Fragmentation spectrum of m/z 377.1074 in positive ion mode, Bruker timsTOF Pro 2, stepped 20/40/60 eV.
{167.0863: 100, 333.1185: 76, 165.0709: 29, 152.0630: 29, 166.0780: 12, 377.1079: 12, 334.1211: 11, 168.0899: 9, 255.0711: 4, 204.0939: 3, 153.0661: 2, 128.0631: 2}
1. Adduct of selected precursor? [M+H]+
2. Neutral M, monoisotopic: 376.0994
3. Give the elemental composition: C20H16N4O2S
4. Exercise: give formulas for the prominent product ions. 333.1185 C19H17N4S+, 255.0711 C13H11N4S+, 167.0863 C13H11+, 165.0709 C13H9+
5. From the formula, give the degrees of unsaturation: 15
6. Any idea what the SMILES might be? Cc1nc(-c2nnc[nH]2)sc1C(=O)OC(c1ccccc1)c1ccccc1
7. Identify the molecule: diphenylmethyl 4-methyl-2-(4H-1,2,4-triazol-3-yl)-1,3-thiazole-5-carboxylate
